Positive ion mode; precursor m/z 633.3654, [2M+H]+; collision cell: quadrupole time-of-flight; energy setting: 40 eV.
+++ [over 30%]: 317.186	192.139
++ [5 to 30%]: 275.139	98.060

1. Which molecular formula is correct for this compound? C18H24N2O3
2. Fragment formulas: 317.186 C18H25N2O3+, 275.139 C15H19N2O3+, 192.139 C12H18NO+, 98.060 C5H8NO+
3. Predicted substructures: amide, lactam, benzene ring
4. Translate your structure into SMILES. CC(C)Oc1ccc2c(c1)CCCN2C(=O)C1CCCC(=O)N1
